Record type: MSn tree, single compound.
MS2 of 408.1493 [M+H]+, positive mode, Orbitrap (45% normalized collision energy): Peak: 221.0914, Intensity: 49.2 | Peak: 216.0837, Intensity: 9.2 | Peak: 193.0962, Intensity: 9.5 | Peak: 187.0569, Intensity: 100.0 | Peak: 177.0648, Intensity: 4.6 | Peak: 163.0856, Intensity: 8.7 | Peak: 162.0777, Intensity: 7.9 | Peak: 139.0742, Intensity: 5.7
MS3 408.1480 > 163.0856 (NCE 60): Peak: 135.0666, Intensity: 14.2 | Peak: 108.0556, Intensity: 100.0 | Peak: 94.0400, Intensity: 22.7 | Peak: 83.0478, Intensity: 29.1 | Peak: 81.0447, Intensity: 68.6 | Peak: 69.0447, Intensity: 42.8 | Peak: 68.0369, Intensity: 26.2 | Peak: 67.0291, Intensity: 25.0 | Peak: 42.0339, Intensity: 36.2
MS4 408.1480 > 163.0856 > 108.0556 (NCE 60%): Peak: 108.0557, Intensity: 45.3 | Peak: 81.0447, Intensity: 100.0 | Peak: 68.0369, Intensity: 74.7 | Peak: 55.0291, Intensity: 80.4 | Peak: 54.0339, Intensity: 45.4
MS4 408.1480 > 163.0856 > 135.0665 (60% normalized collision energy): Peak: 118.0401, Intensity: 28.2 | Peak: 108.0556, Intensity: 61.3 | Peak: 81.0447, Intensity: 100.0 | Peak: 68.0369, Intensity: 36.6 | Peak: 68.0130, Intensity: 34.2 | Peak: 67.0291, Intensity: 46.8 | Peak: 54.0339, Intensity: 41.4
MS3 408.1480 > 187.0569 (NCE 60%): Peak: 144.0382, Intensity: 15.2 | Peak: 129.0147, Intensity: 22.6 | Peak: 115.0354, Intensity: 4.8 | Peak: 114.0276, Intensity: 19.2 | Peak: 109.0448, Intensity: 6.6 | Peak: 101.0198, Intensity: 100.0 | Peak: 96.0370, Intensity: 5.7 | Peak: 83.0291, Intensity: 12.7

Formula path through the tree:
C18H20F2N5O4+ -(C9H11N5O2)-> C9H9F2O2+
formula	C18H19F2N5O4
smiles	n1cc(OCc2c(F)c(OC)cc(OC)c2F)cnc1Nc1cnn(CCO)c1
